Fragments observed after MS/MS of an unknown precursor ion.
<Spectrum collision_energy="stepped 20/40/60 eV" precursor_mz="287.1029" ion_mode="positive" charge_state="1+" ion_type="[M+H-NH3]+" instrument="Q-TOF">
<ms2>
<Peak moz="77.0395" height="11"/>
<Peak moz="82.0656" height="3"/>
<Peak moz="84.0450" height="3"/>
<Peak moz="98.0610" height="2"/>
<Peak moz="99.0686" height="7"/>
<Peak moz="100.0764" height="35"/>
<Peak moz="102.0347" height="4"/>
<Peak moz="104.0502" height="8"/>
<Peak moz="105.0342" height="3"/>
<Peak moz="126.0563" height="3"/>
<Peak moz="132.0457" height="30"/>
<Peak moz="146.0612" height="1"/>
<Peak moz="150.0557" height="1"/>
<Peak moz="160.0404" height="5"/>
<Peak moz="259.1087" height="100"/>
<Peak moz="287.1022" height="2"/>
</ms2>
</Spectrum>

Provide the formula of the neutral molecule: C15H17N3O4. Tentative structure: C(N)(=O)C1C(C)OCCN1C(=O)Cc1noc2ccccc12.
